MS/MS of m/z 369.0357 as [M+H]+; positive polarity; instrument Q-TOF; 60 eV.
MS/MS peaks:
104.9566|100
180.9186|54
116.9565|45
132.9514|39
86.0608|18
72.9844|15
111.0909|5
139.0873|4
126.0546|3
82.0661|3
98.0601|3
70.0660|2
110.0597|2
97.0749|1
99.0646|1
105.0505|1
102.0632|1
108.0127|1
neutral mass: 368.0267
precursor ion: C12H18ClN2O5S2+
fragments: 180.9186 C4H2ClO2S2+; 139.0873 C7H11N2O+; 116.9565 C4H2ClS+; 111.0909 C6H11N2+; 86.0608 C4H8NO+
formula: C12H17ClN2O5S2
rdbe: 5
groups: ester, amide, methoxy, sulfonamide, thiophene, aryl chloride
smiles: COC(=O)CCCNC(=O)CN(C)S(=O)(=O)c1ccc(Cl)s1
